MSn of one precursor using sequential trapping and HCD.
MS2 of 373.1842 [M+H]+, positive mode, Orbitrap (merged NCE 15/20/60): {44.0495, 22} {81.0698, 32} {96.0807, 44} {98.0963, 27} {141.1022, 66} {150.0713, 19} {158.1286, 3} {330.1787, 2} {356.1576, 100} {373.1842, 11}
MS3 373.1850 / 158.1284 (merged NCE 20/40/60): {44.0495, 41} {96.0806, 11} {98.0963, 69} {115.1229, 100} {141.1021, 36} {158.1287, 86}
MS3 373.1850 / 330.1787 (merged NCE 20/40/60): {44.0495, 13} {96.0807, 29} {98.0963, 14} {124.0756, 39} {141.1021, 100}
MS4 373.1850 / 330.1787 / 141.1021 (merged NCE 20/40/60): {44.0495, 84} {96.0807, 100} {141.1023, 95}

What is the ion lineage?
C17H24F3N4O2+, minus C10H8F3NO gives C7H16N3O+
C17H24F3N4O2+, minus CHNO gives C16H23F3N3O+, minus C9H10F3N gives C7H13N2O+
Question: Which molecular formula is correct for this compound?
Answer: C17H23F3N4O2
Question: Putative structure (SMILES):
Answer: FC(F)(F)c1ccccc1CCNC(=O)N1CCCC(CNC(N)=O)C1
